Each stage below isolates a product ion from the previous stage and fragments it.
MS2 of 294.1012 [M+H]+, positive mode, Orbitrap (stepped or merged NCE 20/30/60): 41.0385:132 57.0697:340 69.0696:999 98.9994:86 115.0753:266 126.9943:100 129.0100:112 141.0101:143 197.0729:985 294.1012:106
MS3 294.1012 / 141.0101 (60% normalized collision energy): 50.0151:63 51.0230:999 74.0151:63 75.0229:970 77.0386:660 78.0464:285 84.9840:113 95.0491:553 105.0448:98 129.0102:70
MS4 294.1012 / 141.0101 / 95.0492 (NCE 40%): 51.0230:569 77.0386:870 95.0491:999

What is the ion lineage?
C14H17ClN3O2+, minus C7H11N3O gives C7H6ClO+
Question: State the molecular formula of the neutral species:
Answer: C14H16ClN3O2
Question: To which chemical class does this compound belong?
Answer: Phenol ethers
Question: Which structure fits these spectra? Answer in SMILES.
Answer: CC(C)(C)C(=O)C(Oc1ccc(Cl)cc1)n1cncn1
Question: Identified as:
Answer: triadimefon
